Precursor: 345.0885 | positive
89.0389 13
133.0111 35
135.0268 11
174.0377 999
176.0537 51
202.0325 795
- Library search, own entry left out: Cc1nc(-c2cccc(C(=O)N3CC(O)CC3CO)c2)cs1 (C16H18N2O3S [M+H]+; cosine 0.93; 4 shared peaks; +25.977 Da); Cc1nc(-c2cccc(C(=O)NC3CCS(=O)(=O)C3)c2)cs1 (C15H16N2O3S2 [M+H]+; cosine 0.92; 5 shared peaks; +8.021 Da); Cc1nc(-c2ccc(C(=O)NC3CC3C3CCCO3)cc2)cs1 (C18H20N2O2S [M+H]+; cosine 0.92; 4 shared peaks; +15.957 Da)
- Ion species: [M+H]+
- Candidate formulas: C11H18ClF5O4 (-0.4 ppm), C18H17FN2S2 (-1.4 ppm), C15H15F3N2O2S (+1.7 ppm), C18H12N6S (-9.3 ppm); 109 CHNOPSFCl formulas within 10 ppm
- Candidate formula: C15H15F3N2O2S
- Determine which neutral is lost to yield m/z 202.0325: C4H8F3NO
- Annotated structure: Cc1nc(-c2cccc(C(=O)NCCC(O)C(F)(F)F)c2)cs1
- What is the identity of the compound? 3-(2-methyl-1,3-thiazol-4-yl)-N-(4,4,4-trifluoro-3-hydroxybutyl)benzamide
- Which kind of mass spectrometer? Bruker timsTOF Pro 2
- CE: 40 eV
- Collision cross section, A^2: 185.0
